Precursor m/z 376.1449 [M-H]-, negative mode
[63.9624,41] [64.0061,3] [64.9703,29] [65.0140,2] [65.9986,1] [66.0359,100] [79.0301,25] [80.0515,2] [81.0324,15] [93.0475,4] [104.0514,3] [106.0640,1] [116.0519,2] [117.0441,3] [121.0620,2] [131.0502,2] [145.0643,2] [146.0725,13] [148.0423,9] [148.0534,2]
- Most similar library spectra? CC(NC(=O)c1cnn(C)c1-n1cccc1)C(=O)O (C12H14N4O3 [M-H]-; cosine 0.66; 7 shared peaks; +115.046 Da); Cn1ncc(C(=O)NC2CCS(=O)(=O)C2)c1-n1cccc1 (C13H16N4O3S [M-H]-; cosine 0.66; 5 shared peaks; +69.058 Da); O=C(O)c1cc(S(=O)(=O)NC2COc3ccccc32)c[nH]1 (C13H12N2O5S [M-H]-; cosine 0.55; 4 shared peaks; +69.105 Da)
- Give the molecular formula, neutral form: C17H23N5O3S
- Write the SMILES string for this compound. Cn1ncc(C(=O)N2CC(S(=O)(=O)NC3CCCC3)C2)c1-n1cccc1
- Which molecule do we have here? N-cyclopentyl-1-[1-methyl-5-(1H-pyrrol-1-yl)-1H-pyrazole-4-carbonyl]azetidine-3-sulfonamide
- MS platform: Bruker timsTOF Pro 2
- Which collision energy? 60 eV
- Collision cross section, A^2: 193.9
